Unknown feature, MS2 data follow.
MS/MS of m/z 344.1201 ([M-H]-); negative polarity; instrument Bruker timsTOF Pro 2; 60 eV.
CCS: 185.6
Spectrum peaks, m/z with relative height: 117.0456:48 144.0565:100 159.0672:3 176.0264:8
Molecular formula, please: C16H19N5O2S
Groups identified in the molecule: amide; imide; urea; thioether; benzene ring
Proposed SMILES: O=C(CSc1nncn1-c1ccccc1)NC(=O)NC1CCCC1
